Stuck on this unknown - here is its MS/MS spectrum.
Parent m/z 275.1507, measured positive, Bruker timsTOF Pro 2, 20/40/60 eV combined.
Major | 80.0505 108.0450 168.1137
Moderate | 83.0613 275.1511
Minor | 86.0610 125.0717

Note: [M+H]+ assumed; M = 275.1507 - 1.0073 = 274.1434 Da.
The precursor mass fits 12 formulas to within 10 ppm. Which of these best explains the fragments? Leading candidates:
C14H18N4O2 +1.6 ppm, 100%
C11H19FN4O3 -2.5 ppm, 100%
C12H23N2O3P -4.4 ppm, 100%
Fragment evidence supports C14H18N4O2 and C11H19FN4O3 equally; accepted formula C14H18N4O2 at +1.6 ppm with RDBE 8.
Can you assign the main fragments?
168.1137 C8H14N3O+, loss of C6H5NO
108.0450 C6H6NO+, loss of C8H13N3O
83.0613 C4H7N2+, loss of C10H12N2O2
80.0505 C5H6N+, loss of C9H13N3O2
Assign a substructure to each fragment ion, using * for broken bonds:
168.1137 *NC1CC(O)C1n1cc(C)cn1
108.0450 *C(=O)Cc1ccc[nH]1
83.0613 *n1cc(C)cn1
80.0505 *Cc1ccc[nH]1
What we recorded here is N-[(1S,2R,3R)-3-hydroxy-2-(4-methyl-1H-pyrazol-1-yl)cyclobutyl]-2-(1H-pyrrol-2-yl)acetamide, with formula C14H18N4O2 and SMILES c1(C)cnn(C2C(O)CC2NC(=O)Cc2ccc[nH]2)c1.
Closely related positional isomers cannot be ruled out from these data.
